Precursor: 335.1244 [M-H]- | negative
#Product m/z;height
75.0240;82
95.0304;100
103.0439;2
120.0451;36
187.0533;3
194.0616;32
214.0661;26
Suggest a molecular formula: C17H21FN2O2S. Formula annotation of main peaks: 95.0304 C6H4F-; 75.0240 C6H3-. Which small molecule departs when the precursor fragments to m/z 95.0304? C11H16N2O2S. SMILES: c1cc(S(=O)(=O)N(CC)CC)ccc1NCc1ccccc1F. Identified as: N,N-diethyl-4-{[(2-fluorophenyl)methyl]amino}benzene-1-sulfonamide. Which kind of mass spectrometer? Bruker timsTOF Pro 2. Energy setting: 60 eV. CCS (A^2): 181.8.
